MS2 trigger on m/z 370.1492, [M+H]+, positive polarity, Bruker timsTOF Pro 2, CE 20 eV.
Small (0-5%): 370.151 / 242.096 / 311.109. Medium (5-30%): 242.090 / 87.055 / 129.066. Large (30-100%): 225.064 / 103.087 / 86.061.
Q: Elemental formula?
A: C16H18F3N5O2
Q: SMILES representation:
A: CC(=O)NCCNC(=O)NCc1ccc(-n2ccc(C(F)(F)F)n2)cc1
